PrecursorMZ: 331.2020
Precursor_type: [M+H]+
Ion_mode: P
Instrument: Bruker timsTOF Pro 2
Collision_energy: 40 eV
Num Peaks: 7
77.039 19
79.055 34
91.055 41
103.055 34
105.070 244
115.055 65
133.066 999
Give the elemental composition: C19H26N2O3. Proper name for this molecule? (2R,3S)-2-[1-(2-ethylbenzoyl)piperidin-4-yl]oxolane-3-carboxamide. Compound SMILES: CCc1ccccc1C(=O)N1CCC(C2OCCC2C(N)=O)CC1.
